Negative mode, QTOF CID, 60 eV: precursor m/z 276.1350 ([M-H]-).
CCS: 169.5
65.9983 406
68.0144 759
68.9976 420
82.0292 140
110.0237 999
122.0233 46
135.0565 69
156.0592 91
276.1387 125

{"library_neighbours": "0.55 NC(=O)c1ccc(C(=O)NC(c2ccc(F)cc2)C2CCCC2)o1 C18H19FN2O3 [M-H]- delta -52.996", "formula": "C14H19N3O3", "fragments": "135.0565 C7H7N2O-, 122.0233 C6H4NO2-, 110.0237 C5H4NO2-, 82.0292 C4H4NO-", "smiles": "COc1cc(=O)[nH]cc1C(=O)NC12CCCC1NCC2"}
